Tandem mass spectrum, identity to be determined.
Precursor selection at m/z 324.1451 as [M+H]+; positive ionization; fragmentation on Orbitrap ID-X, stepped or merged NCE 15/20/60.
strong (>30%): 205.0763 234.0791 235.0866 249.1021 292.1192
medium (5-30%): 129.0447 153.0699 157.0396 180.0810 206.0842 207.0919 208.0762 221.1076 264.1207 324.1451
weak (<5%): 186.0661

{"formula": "C17H17N5O2", "smiles": "COC(C(=O)Nc1cccc(-c2nnnn2C)c1)c1ccccc1"}
